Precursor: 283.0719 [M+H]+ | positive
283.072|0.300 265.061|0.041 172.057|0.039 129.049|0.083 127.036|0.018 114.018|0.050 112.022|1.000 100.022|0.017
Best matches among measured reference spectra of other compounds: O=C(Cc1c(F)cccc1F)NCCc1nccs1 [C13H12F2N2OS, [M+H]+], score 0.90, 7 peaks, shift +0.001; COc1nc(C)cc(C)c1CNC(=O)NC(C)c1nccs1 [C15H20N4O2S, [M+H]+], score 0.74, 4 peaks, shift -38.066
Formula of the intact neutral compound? C13H12F2N2OS
Annotate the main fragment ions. 265.061 C13H11F2N2S+, 129.049 C5H9N2S+, 112.022 C5H6NS+
Molecular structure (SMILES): O=C(Cc1ccc(F)c(F)c1)NCCc1nccs1
Instrument: Bruker timsTOF Pro 2
Energy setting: 20 eV
CCS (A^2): 162.6
